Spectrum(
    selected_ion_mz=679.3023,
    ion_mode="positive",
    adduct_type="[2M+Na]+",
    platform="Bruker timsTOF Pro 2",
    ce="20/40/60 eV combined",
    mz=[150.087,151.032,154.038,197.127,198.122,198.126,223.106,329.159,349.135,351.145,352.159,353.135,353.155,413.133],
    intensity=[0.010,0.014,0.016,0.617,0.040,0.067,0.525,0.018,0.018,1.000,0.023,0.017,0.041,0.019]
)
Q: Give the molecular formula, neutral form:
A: C14H24N4O3S
Q: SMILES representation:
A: N(C(=O)Nc1nc(C)c(C)s1)C(CC(C)C)C(=O)NCCO
